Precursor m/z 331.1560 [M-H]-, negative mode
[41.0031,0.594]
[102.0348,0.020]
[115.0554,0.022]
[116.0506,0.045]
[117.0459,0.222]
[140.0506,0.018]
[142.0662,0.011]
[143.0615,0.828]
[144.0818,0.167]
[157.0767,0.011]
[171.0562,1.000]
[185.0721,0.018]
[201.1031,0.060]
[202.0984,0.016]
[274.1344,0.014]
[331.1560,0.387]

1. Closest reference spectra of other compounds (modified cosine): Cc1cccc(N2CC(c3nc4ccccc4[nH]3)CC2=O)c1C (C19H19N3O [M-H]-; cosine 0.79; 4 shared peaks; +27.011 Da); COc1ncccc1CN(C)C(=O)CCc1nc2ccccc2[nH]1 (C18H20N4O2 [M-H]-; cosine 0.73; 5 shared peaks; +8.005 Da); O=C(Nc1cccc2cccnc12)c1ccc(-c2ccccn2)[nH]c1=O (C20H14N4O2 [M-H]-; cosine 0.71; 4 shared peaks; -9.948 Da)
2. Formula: C20H20N4O
3. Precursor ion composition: C20H19N4O-
4. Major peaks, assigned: 171.0562 C10H7N2O-; 144.0818 C10H10N-; 143.0615 C9H7N2-; 117.0459 C7H5N2-; 41.0031 C2HO-
5. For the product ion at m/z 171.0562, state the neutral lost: C10H12N2
6. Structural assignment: CC(c1cccc(C#N)c1)N(C)C(=O)CCc1[nH]nc2ccccc12
7. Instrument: Orbitrap ID-X, MSn scans merged into one pseudo-MS2
8. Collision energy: NCE 20/30/40/60 merged
